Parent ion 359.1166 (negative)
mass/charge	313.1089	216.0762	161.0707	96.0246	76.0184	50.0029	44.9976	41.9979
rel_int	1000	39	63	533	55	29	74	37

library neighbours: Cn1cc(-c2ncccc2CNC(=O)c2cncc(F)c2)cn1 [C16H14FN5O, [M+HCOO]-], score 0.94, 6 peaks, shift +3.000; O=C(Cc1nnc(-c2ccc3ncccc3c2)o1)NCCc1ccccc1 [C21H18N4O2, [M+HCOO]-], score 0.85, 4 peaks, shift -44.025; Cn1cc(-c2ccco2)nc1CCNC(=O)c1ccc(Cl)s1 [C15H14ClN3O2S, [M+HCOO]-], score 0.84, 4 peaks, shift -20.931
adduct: [M+HCOO]-
neutral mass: 314.1179
candidate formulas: C18H19ClN2O (-0.6 ppm), C15H22O5S (-1.3 ppm), C11H18F4N4S (-1.4 ppm), C10H23ClN4O3S (+1.5 ppm), C16H15FN4O2 (+1.6 ppm); 21 CHNOPSFCl formulas within 5 ppm
formula: C16H15FN4O2
smiles: O=C(NCc1cncc(N2CCCC2=O)c1)c1cncc(F)c1
name: 5-fluoro-N-{[5-(2-oxopyrrolidin-1-yl)pyridin-3-yl]methyl}pyridine-3-carboxamide
instrument: Orbitrap ID-X
collision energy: stepped or merged NCE 15/20/60
